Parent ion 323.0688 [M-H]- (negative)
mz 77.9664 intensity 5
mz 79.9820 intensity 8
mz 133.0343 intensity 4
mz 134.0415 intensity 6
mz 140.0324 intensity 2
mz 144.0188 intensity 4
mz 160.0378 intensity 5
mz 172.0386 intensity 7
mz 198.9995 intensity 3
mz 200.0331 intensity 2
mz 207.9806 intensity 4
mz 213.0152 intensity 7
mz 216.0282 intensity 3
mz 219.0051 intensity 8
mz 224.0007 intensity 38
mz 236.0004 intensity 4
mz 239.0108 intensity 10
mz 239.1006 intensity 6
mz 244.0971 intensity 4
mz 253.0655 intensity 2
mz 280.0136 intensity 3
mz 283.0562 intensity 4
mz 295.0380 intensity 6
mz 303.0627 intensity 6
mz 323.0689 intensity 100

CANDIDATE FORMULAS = C13H19F2O3PS (+0.1 ppm), C10H9F5N6O (+0.9 ppm), C11H18Cl2N4O3 (+1.5 ppm), C12H15F3N2O3S (+1.6 ppm), C7H19ClF2N6S2 (-2.6 ppm); 87 CHNOPSFCl formulas within 10 ppm
FORMULA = C12H15F3N2O3S
FRAGMENTS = 239.0108 C7H6F3N2O2S-, 224.0007 C7H5F3NO2S-, 79.9820 H2NO2S-
SMILES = NS(=O)(=O)c1ccc(NCC2(O)CCC2)c(C(F)(F)F)c1
INSTRUMENT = Bruker timsTOF Pro 2
COLLISION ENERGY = stepped 20/40/60 eV
CCS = 167.7
